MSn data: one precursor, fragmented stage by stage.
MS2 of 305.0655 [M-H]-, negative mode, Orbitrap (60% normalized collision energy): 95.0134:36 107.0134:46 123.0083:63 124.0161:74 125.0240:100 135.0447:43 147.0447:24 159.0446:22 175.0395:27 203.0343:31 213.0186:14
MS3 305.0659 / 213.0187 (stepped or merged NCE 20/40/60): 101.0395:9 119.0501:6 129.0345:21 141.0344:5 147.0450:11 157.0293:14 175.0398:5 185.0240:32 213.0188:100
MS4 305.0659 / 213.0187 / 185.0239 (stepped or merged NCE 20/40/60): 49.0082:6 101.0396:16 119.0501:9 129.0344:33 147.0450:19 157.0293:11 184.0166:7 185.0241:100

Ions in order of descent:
C15H13O7-, minus C3H8O3 gives C12H5O4-, minus CO gives C11H5O3-
Question: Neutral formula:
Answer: C15H14O7
Question: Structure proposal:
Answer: CCOC(=O)c1ccc(CC(=O)c2ccc(O)c(O)c2O)o1
